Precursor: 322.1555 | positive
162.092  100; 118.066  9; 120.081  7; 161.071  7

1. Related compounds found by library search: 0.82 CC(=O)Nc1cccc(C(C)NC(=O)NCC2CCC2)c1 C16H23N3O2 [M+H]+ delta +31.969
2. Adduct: [M+H]+
3. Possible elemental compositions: C11H21ClFN7O (+0.7 ppm), C19H19N3O2 (+1.5 ppm), C11H23F4N3OS (-4.9 ppm); 34 CHNOPSFCl formulas within 10 ppm
4. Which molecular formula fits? C19H19N3O2
5. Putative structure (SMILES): CC(=O)Nc1cccc(C(C)NC(=O)c2cc3ccccc3[nH]2)c1
6. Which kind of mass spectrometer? Bruker timsTOF Pro 2
7. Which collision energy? 20 eV
8. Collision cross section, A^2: 177.3
